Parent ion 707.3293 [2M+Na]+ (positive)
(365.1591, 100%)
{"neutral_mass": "342.1692", "formula": "C18H22N4O3", "fragments": "365.1591 C18H22N4NaO3+", "instrument": "Bruker timsTOF Pro 2", "collision_energy": "40 eV", "ccs": "262.4"}
